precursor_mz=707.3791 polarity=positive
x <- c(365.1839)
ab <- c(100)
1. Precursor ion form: [2M+Na]+
2. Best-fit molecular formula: C20H26N2O3
3. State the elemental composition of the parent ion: C40H52N4NaO6+
4. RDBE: 9
5. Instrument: Bruker timsTOF Pro 2
6. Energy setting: 40 eV
7. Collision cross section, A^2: 259.9
